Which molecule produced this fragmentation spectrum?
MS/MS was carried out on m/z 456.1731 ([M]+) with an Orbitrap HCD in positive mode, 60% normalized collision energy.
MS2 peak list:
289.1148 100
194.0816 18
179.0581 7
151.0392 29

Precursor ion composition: C28H27NO3P+. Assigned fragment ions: 289.1148 C20H18P+; 194.0816 C10H12NO3+; 179.0581 C9H9NO3+; 151.0392 C8H7O3+. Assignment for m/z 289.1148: C20H18P+. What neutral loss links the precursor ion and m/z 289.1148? C8H9NO3. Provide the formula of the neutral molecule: C28H27NO3P+. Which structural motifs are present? amide, phenol, methoxy, benzene ring. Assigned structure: COc1cc(C(=O)NCC[P+](c2ccccc2)(c2ccccc2)c2ccccc2)ccc1O.
